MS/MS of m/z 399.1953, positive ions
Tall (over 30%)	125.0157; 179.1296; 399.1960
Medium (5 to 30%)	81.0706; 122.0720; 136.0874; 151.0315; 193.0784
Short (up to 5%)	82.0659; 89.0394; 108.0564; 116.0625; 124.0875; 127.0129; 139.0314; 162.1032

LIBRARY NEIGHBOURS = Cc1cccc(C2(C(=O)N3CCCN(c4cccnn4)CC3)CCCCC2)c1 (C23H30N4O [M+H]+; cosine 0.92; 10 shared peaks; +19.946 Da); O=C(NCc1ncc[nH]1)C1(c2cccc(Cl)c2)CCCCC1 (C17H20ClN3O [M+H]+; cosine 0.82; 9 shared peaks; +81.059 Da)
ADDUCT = [M+H]+
CANDIDATE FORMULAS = C19H27F5O3 (0.0 ppm), C22H27ClN4O (+1.7 ppm), C25H25F3O (+5.7 ppm), C16H34N2O5S2 (-7.3 ppm), C18H22F4N6 (+9.6 ppm); 92 CHNOPSFCl formulas within 10 ppm
FORMULA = C22H27ClN4O
DIAGNOSTIC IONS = 125.0157 = chlorobenzyl
SMILES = O=C(N1CCCN(c2cccnn2)CC1)C1(c2cccc(Cl)c2)CCCCC1
INSTRUMENT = Bruker timsTOF Pro 2
COLLISION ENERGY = stepped 20/40/60 eV
CCS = 186.0
